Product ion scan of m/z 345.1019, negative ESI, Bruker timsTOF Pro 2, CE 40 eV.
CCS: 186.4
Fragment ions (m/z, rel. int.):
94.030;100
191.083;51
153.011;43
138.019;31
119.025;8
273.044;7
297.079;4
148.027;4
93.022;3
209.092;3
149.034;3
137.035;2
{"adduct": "[M-H]-", "formula": "C18H19ClN2O3", "smiles": "CC1(C)COC(c2cccc(Cl)c2)CN1C(=O)c1cc(O)ccn1"}
